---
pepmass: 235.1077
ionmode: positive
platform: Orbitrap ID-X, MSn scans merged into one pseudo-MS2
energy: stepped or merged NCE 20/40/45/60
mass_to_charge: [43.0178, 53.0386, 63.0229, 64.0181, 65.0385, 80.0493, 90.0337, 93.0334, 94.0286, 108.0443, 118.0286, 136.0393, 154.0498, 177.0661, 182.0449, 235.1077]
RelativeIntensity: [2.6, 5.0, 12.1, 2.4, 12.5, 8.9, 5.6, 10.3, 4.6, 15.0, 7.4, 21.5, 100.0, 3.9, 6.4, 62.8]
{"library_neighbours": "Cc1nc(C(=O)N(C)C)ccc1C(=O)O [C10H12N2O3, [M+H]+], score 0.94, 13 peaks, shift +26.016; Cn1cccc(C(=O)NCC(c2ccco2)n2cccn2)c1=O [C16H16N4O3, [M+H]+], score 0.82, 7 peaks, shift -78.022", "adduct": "[M+H-H2O]+", "formula": "C12H16N2O4", "precursor_ion": "C12H15N2O3+", "smiles": "Cc1nc(C(=O)N(C)CC(C)O)ccc1C(=O)O"}
